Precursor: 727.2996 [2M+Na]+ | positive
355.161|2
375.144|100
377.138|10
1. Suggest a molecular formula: C18H25ClN2O3
2. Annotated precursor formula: C36H50Cl2N4NaO6+
3. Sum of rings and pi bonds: 7
4. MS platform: Bruker timsTOF Pro 2
5. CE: 60 eV
6. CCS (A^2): 255.9
